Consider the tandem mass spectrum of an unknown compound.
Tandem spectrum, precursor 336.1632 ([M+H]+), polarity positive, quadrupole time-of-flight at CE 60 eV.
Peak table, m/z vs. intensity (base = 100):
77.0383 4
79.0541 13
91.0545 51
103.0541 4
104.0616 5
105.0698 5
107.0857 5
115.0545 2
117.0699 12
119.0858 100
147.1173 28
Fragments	147.1173 C11H15+; 119.0858 C9H11+; 117.0699 C9H9+; 91.0545 C7H7+; 79.0541 C6H7+
Diagnostic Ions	91.0545 = benzyl/tropylium; 77.0383 = phenyl
Formula	C18H25NO3S
Rdbe	7
Groups	amide, benzene ring, pyrrolidine
Smiles	CCc1ccc(C(C)(C)C(=O)N2CC3CS(=O)(=O)CC3C2)cc1
Name	(3aR,6aS)-5-[2-(4-ethylphenyl)-2-methylpropanoyl]-hexahydro-1H-2lambda6-thieno[3,4-c]pyrrole-2,2-dione
